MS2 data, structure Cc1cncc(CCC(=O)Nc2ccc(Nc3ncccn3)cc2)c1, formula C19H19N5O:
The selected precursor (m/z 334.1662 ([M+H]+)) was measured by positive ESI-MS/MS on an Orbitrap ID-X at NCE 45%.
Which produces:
s (30-100%): 148.0757,187.0980,120.0808. m (5-30%): 334.1666,107.0729,227.0931,186.0902,106.0651,170.0715,185.0823. w (0-5%): 108.0682,184.0873,122.0965,121.0886.
